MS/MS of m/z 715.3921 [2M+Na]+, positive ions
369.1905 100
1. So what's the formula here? C18H26N4O3
2. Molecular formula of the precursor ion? C36H52N8NaO6+
3. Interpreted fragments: 369.1905 C18H26N4NaO3+
4. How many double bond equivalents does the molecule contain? 8
5. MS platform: Bruker timsTOF Pro 2
6. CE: 40 eV
7. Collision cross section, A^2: 265.1
